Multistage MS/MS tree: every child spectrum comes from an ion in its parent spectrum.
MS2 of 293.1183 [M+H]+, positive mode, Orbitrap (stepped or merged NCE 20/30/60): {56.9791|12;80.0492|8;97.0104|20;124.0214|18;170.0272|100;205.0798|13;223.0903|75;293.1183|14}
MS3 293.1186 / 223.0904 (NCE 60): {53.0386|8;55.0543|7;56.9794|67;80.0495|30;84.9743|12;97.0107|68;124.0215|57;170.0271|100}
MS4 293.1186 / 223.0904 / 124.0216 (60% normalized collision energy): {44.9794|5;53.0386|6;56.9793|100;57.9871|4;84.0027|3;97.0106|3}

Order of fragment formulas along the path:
C12H17N6OS+, minus CH2N4 gives C11H15N2OS+, minus C5H9NO gives C6H6NS+
formula: C12H16N6OS
smiles: CC(C)C(NC(=O)c1csc(C2CC2)n1)c1nn[nH]n1
